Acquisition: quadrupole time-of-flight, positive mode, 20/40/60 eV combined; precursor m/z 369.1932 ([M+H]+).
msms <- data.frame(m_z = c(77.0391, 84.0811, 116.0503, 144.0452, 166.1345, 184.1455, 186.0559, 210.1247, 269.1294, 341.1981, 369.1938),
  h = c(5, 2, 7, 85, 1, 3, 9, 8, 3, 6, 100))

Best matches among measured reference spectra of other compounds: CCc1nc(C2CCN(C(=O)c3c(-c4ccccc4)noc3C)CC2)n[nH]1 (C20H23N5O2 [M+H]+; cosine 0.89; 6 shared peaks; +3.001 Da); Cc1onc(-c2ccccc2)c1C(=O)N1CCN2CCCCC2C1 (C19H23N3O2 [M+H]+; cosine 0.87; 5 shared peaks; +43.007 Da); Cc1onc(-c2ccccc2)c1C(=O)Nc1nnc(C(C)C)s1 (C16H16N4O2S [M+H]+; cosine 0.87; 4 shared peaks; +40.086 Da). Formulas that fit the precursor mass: C20H24N4O3 (+2.9 ppm), C15H30F2N4S2 (-5.6 ppm), C17H28N4O3S (-6.2 ppm), C17H34ClO4P (-6.5 ppm); 56 CHNOPSFCl formulas within 10 ppm. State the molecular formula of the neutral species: C20H24N4O3. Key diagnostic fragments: 84.0811 = tetrahydropyridinium (piperidine type), 77.0391 = phenyl. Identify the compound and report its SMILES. Cc1onc(-c2ccccc2)c1C(=O)N1CCCC(N2CCNCC2=O)C1.
